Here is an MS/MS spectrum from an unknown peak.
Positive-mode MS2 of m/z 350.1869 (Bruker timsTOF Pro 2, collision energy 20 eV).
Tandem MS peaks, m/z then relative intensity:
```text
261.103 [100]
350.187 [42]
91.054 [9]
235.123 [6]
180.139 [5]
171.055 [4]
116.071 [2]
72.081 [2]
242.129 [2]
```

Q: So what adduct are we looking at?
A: [M+H]+
Q: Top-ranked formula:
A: C21H23N3O2
Q: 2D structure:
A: CCN(CCO)C(=O)c1cn(Cc2ccccc2)nc1-c1ccccc1
Q: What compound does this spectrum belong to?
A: 1-benzyl-N-ethyl-N-(2-hydroxyethyl)-3-phenyl-1H-pyrazole-4-carboxamide
